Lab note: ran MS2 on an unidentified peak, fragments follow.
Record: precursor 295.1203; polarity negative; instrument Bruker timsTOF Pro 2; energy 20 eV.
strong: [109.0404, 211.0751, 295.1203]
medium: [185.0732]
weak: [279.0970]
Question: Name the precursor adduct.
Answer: [M-H]-
Question: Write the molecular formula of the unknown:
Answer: C16H16N4O2
Question: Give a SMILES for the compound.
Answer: Cc1ccc2cc(C(=O)NCc3nnc(C4CC4)o3)[nH]c2c1
Question: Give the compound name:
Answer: N-[(5-cyclopropyl-1,3,4-oxadiazol-2-yl)methyl]-6-methyl-1H-indole-2-carboxamide
